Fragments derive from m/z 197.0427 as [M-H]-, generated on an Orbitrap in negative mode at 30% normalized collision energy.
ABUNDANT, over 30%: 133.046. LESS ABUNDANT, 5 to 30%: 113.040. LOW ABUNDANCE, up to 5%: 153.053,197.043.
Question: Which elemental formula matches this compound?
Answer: C10H8F2O2
Question: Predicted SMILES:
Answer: O=C(O)C1CC1c1cccc(F)c1F
